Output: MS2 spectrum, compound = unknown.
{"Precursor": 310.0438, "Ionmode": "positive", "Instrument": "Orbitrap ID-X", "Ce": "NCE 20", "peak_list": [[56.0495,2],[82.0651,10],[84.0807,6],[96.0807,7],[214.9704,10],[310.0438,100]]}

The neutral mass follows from [M+H]+ as 310.0438 - 1.0073 = 309.0365 Da.
Elemental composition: C14H16BrNO2, +0.3 ppm, RDBE 7.
Explaining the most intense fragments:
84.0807 C5H10N+, loss of C9H7BrO2; tetrahydropyridinium (piperidine type)
82.0651 C5H8N+, loss of C9H9BrO2
Possible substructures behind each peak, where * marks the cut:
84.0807 *C1CCNCC1
82.0651 *C1CCNCC1
The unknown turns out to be Brofaromine; its formula is C14H16BrNO2 and its SMILES is COc1cc(Br)c2oc(C3CCNCC3)cc2c1.
Compound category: Organoheterocyclic compounds > Benzofurans
